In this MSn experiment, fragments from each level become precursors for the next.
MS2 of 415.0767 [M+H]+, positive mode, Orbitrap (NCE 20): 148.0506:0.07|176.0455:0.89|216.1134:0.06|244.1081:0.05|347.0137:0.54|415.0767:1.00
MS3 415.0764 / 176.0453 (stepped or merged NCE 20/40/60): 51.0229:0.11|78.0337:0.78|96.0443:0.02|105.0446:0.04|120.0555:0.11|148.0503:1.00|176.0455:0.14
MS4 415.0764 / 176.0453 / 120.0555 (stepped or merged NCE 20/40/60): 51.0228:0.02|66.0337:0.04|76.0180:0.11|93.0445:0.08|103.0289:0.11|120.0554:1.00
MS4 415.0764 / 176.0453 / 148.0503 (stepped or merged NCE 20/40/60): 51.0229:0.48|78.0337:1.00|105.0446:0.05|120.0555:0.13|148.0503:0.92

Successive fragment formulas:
C19H20BrN4O2+, minus C11H14BrN gives C8H6N3O2+, minus C2O2 gives C6H6N3+
C19H20BrN4O2+, minus C11H14BrN gives C8H6N3O2+, minus CO gives C7H6N3O+
Question: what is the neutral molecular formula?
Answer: C19H19BrN4O2
Question: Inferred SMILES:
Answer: O=C(Cn1c(=O)n(C2CCCC2)c2ncccc21)Nc1ccc(Br)cc1
Question: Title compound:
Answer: N-(4-BROMOPHENYL)-2-{3-CYCLOPENTYL-2-OXO-1H,2H,3H-IMIDAZO[4,5-B]PYRIDIN-1-YL}ACETAMIDE
